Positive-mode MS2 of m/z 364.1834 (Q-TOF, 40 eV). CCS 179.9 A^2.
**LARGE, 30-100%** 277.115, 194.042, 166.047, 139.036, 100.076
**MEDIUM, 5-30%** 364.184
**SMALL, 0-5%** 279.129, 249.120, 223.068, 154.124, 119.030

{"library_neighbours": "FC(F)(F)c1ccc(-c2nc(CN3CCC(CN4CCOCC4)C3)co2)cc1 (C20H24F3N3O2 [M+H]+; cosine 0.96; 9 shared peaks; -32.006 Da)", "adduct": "[M+H]+", "neutral_mass": "363.1758", "candidate_formulas": "C19H23F2N3O2 (+0.8 ppm), C14H24ClF2N7 (+3.2 ppm), C11H24F3N5O5 (+8.7 ppm), C18H25N3O5 (-9.1 ppm); 54 CHNOPSFCl formulas within 10 ppm", "formula": "C19H23F2N3O2", "fragments": "194.042 C10H6F2NO+, 166.047 C9H6F2N+, 100.076 C5H10NO+", "diagnostic_ions": "100.076 = methylene-morpholinium", "smiles": "Fc1ccc(-c2nc(CN3CCC(CN4CCOCC4)C3)co2)cc1F"}
